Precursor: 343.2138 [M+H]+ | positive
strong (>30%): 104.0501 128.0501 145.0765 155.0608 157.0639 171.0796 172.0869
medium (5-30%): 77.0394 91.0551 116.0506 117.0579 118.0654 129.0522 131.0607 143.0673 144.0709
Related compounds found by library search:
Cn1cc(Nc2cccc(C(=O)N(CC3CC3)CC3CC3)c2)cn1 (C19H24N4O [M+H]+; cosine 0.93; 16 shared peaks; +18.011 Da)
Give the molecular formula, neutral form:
C19H26N4O2
Determine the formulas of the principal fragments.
172.0869 C10H10N3+, 171.0796 C12H11O+, 157.0639 C11H9O+, 155.0608 C10H7N2+, 145.0765 C9H9N2+, 128.0501 C9H6N+, 117.0579 C8H7N+, 104.0501 C7H6N+
RDBE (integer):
9
Which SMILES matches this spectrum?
CCOCC1CCCN(C(=O)c2cccc(Nc3cnn(C)c3)c2)C1
Compound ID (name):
N-{3-[3-(ethoxymethyl)piperidine-1-carbonyl]phenyl}-1-methyl-1H-pyrazol-4-amine
Instrument:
Bruker timsTOF Pro 2
CE:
60 eV
Collision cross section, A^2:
184.9
